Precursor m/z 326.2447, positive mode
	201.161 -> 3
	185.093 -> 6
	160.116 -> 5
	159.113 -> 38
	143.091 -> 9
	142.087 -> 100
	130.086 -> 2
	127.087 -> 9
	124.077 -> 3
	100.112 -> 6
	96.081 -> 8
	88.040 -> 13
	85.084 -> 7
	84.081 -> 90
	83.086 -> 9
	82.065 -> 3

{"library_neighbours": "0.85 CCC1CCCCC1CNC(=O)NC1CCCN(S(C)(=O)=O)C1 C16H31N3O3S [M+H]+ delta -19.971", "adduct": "[M+H]+", "formula": "C17H31N3O3", "name": "1-cyclohexyl-3-{1-[2-(propan-2-yloxy)acetyl]piperidin-4-yl}urea", "smiles": "CC(C)OCC(=O)N1CCC(NC(=O)NC2CCCCC2)CC1", "instrument": "Bruker timsTOF Pro 2", "collision_energy": "40 eV", "ccs": "184.2"}
